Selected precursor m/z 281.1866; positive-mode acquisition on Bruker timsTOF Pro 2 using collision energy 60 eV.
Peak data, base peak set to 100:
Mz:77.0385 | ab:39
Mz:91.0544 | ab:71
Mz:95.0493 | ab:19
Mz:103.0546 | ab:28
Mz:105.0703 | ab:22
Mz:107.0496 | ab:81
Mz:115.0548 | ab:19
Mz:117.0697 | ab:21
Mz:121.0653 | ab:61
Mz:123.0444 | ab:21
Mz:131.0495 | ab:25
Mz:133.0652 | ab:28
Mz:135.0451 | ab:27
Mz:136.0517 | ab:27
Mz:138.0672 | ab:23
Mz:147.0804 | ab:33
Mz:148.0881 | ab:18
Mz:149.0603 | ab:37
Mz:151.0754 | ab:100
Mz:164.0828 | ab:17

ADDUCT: [M+H]+
NEUTRAL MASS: 280.1787
PRECURSOR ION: C15H25N2O3+
FRAGMENTS: 151.0754 C9H11O2+; 121.0653 C8H9O+; 107.0496 C7H7O+; 91.0544 C7H7+; 77.0385 C6H5+
DIAGNOSTIC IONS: 121.0653 = methoxybenzyl; 107.0496 = hydroxybenzyl; 91.0544 = benzyl/tropylium; 77.0385 = phenyl
FORMULA: C15H24N2O3
RDBE: 5
GROUPS: amide, methoxy, primary amine, benzene ring
SMILES: COc1ccc(CC(C)NC(=O)C(C)(C)N)cc1OC
